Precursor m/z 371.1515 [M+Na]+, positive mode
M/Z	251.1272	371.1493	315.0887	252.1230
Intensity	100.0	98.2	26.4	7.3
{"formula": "C17H24N4O2S", "precursor_ion": "C17H24N4NaO2S+", "smiles": "C1(n2cccn2)CCN(c2ccc(S(=O)(=O)C(C)(C)C)nc2)CC1", "name": "2-(2-methylpropane-2-sulfonyl)-5-[4-(1H-pyrazol-1-yl)piperidin-1-yl]pyridine", "instrument": "Bruker timsTOF Pro 2", "collision_energy": "20 eV", "ccs": "192.8"}
